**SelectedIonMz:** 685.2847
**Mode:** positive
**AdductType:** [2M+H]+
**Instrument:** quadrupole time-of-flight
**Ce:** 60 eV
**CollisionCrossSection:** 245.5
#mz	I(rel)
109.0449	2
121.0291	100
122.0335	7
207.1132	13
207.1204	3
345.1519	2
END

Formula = C19H19FN2O3
Groups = amide, phenol, benzene ring, piperazine, aryl fluoride
Smiles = O=C(Cc1cccc(F)c1)N1CCN(C(=O)c2cccc(O)c2)CC1
Name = 2-(3-fluorophenyl)-1-[4-(3-hydroxybenzoyl)piperazin-1-yl]ethan-1-one
